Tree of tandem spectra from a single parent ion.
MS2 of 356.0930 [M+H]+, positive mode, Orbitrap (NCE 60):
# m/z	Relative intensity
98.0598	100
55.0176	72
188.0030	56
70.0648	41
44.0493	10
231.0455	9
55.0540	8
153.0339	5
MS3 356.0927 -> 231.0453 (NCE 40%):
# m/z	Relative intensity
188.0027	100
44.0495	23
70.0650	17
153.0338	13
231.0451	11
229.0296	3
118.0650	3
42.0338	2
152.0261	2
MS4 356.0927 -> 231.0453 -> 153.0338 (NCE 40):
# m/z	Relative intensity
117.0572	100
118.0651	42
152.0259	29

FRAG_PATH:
C16H20Cl2N3O2+ -(C6H7NO2)-> C10H13Cl2N2+ -(C2H5ClN)-> C8H8ClN+
Formula: C16H19Cl2N3O2
Smiles: N1C(=O)CCCC1C(=O)N1CCN(c2c(Cl)cccc2Cl)CC1
